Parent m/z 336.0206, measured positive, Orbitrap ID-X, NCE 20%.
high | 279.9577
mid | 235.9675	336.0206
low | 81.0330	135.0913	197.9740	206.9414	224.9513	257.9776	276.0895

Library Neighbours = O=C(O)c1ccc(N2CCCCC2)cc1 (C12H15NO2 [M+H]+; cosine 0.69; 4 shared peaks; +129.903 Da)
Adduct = [M+H]+
Neutral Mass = 335.0131
Formula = C10H14IN3O2
Fragments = 279.9577 C6H7IN3O2+; 235.9675 C5H7IN3+; 81.0330 C5H5O+
Smiles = CC(C)(C)OC(=O)N1Cc2[nH]nc(I)c2C1
